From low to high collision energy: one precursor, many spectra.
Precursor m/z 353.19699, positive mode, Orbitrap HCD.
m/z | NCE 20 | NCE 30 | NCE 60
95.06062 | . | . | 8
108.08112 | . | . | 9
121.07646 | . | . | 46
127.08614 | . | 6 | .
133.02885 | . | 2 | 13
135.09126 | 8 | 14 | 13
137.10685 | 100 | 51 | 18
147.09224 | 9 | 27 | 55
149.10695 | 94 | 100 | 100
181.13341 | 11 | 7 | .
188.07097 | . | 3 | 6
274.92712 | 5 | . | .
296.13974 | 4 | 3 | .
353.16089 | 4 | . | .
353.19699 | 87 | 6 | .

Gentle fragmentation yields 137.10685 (C8H13N2+) as the main ion, while stronger fragmentation makes 149.10695 (C9H13N2+) the main ion.
Precursor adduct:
[M+H]+
What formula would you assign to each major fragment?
149.10695 C9H13N2+, 147.09224 C9H11N2+, 137.10685 C8H13N2+, 135.09126 C8H11N2+, 133.02885 C8H5O2+, 121.07646 C7H9N2+
Give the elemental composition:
C20H24N4O2
Annotation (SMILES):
Cn1nc2c(c1CNC(=O)c1cccc(C(=O)NC3CC3)c1)CCCC2
